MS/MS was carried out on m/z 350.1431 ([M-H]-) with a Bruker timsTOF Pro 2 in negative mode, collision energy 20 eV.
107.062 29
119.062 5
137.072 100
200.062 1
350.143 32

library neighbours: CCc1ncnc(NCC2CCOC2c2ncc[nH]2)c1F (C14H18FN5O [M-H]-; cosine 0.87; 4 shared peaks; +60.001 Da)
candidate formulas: C21H22ClN3 (+0.4 ppm), C19H18FN5O (+2.4 ppm), C20H27Cl2N (-4.8 ppm), C16H22FN5OS (-7.2 ppm); 54 CHNOPSFCl formulas within 10 ppm
formula: C19H18FN5O
fragments: 137.072 C7H9N2O-; 119.062 C7H7N2-
smiles: Cc1cc(F)cc2c(NCC3CCOC3c3ncc[nH]3)c(C#N)cnc12
name: 6-fluoro-4-({[(2R,3S)-2-(1H-imidazol-2-yl)oxolan-3-yl]methyl}amino)-8-methylquinoline-3-carbonitrile
